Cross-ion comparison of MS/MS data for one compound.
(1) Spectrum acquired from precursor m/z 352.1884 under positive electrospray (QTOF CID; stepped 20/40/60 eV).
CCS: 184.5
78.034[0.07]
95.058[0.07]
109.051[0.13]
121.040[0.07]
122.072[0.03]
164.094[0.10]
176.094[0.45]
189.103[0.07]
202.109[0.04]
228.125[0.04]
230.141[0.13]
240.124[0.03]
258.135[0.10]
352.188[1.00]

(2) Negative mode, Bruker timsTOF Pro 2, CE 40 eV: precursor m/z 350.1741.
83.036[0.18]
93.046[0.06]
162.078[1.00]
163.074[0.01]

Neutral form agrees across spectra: 351.1811 from 352.1884 as [M+H]+; 351.1814 from 350.1741 as [M-H]-.
1. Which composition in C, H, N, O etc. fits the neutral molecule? C18H21N7O
2. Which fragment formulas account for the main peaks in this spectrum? from the [M-H]- precursor, 162.078 C7H8N5-, 93.046 C5H5N2-
3. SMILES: Cc1nc2ncnn2c(N2CCC(C(=O)Nc3cccnc3)CC2)c1C
